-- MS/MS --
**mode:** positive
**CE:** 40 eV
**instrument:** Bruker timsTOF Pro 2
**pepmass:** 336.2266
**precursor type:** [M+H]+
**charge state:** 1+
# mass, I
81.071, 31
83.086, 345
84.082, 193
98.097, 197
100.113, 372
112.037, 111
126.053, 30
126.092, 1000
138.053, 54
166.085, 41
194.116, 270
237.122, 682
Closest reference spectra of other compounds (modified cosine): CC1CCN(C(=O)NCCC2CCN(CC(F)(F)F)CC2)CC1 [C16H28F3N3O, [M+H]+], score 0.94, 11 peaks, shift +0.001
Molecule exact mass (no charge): 335.2184
Candidate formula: C16H28F3N3O
Looking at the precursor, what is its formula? C16H29F3N3O+
Resolved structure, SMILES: CC1CCCN(C(=O)NCCC2CCN(CC(F)(F)F)CC2)C1
